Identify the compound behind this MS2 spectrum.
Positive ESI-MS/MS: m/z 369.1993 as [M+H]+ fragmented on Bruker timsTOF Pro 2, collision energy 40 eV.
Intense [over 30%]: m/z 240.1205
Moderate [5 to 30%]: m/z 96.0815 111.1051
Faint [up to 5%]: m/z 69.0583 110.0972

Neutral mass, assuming [M+H]+: 369.1993 - 1.0073 = 368.1920 Da.
Elemental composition C19H26F2N2O3 (+2.4 ppm, RDBE 7), picked from 53 formulas within 10 ppm.
Explained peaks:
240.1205 C13H16F2NO+, loss of C6H11NO2
111.1051 C7H13N+, loss of C12H14F2NO3
110.0972 C7H12N+, loss of C12H15F2NO3
96.0815 C6H10N+, loss of C13H17F2NO3
Annotated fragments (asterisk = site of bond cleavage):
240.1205 *C(C)N1CCC(Oc2ccc(F)cc2F)CC1
111.1051 *C1CCN(C(*)C)CC1
110.0972 *C1CCN(C(*)C)CC1
The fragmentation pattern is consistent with C(C)(C(=O)NCC1CCCO1)N1CCC(Oc2ccc(F)cc2F)CC1, formula C19H26F2N2O3.
